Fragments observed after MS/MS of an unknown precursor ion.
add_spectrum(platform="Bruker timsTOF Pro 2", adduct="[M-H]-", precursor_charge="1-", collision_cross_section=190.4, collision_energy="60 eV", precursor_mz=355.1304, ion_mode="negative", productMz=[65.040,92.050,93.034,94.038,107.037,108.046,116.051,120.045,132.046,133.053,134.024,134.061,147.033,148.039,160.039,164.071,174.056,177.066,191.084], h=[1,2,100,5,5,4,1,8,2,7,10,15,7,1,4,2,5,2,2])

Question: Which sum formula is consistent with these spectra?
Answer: C19H20N2O5
Question: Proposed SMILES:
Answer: O=C(COc1ccccc1)NCC(=O)Nc1ccc2c(c1)OCCCO2
